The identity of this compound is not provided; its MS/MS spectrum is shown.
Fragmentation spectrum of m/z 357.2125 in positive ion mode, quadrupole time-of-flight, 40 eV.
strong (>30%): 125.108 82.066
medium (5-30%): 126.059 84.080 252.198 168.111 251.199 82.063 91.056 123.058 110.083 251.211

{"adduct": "[M+Na]+", "neutral_mass": "334.2230", "precursor_ion": "C15H26N8NaO+", "fragments": "251.199 C12H23N6+; 125.108 C7H13N2+; 110.083 C6H10N2+; 84.080 C5H10N+; 82.066 C5H8N+; 82.063 C3H9NNa+", "formula": "C15H26N8O", "rdbe": "7", "groups": "tertiary amine, piperazine", "name": "1-[(1-butyl-1H-1,2,3,4-tetrazol-5-yl)methyl]-4-[1-(3-methyl-1,2,4-oxadiazol-5-yl)ethyl]piperazine", "smiles": "C(CCC)n1nnnc1CN1CCN(C(C)c2nc(C)no2)CC1"}
